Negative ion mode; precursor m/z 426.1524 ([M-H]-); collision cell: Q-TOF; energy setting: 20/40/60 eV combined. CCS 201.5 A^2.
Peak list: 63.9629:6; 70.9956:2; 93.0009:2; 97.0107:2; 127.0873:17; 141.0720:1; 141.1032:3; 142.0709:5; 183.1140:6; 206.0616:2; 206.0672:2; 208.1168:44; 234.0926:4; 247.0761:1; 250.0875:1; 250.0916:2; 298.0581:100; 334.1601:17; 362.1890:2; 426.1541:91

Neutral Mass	427.1599
Candidate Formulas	C19H29N3O4S2 (-0.6 ppm), C13H25F4N3O8 (+4.4 ppm), C30H21NO2 (+5.7 ppm); 159 CHNOPSFCl formulas within 10 ppm
Formula	C19H29N3O4S2
Fragments	298.0581 C13H16NO3S2-, 183.1140 C9H15N2O2-, 127.0873 C6H11N2O-, 63.9629 O2S-
Smiles	CC(=O)N1CCN(C(=O)C(C)S(=O)(=O)Cc2csc(C3CCCCC3)n2)CC1
